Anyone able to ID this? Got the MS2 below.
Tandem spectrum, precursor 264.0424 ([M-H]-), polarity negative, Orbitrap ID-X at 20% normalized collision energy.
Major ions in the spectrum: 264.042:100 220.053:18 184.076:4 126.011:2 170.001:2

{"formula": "C13H12ClNO3", "groups": "carboxylic acid; amide; benzene ring; aryl chloride", "smiles": "O=C(O)c1ccc(NC(=O)C2CC=CC2)cc1Cl"}
